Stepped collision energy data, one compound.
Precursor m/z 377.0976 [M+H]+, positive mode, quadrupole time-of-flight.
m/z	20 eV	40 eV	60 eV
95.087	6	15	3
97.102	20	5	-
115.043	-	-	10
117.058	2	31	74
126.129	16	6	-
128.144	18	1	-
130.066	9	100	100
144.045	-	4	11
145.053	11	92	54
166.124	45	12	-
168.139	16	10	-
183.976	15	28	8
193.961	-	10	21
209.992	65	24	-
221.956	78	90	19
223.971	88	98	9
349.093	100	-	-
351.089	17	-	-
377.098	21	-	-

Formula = C17H21BrN4O
Smiles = CN(CC1CCCCC1)C(=O)c1cn(-c2ccccc2Br)nn1
